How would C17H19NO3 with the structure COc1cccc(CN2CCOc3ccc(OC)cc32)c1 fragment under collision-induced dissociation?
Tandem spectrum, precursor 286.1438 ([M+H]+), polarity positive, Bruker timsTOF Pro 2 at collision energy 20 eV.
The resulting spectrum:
121.065 39
164.071 7
165.079 100
178.087 17
285.136 8
286.144 36
Ion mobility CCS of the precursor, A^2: 165.8
